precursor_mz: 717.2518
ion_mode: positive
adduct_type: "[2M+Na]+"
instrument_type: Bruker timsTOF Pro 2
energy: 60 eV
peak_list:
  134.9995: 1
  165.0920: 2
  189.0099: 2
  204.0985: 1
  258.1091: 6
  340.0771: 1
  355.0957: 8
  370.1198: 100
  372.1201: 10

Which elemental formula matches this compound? C17H21N3O3S
Product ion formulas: 370.1198 C17H21N3NaO3S+
Canonical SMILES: COc1ccc(OC)c(C(C)NC(=O)C(C)Sc2ncccn2)c1
